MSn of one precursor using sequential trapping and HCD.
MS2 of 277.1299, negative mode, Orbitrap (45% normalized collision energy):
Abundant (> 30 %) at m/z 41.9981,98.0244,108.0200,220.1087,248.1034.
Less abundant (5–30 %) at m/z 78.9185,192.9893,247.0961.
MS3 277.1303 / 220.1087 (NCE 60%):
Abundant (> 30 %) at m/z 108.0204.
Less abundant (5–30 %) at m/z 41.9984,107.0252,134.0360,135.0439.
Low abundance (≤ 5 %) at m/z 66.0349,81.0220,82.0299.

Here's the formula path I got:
C13H17N4O3-, minus C2H3NO gives C11H14N3O2-
Precursor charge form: [M-H]-. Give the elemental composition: C13H18N4O3. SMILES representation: O1CCCC1Cn1cc(NC(=O)C2CNC(=O)C2)cn1.
